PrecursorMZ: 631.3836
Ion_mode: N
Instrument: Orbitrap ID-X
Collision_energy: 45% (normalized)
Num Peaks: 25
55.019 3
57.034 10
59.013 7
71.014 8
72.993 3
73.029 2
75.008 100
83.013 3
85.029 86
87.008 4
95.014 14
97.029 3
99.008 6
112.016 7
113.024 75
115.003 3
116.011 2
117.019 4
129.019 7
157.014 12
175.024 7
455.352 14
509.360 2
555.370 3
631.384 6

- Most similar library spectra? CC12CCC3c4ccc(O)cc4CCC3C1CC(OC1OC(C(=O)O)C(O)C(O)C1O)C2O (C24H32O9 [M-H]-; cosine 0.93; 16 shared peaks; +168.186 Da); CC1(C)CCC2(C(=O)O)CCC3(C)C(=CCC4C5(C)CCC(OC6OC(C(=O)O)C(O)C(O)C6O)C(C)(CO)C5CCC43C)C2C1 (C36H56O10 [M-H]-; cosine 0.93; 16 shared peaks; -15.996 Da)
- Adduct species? [M-H]-
- Exact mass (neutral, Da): 632.3924
- what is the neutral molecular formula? C36H56O9
- 2D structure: CC1(C)CCC2(C(=O)O)CCC3(C)C(=CCC4C5(C)CCC(OC6OC(C(=O)O)C(O)C(O)C6O)C(C)(C)C5CCC43C)C2C1
- Can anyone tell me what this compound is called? Calenduloside E
- Which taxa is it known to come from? Hedera taurica, Aralia elata and others
